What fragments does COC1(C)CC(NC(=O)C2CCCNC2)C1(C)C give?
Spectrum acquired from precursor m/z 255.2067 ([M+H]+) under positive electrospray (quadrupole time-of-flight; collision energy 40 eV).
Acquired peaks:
67.0548 -> 2 "C5H7+"
84.0814 -> 100 "C5H10N+"
93.0703 -> 7 "C7H9+"
95.0861 -> 65 "C7H11+"
100.0760 -> 4 "C5H10NO+"
112.0762 -> 20 "C6H10NO+"
112.1126 -> 11 "C7H14N+"
123.0923 -> 3 "C7H11N2+"
127.1123 -> 6 "C8H15O+"
255.2072 -> 2 "C14H27N2O2+"
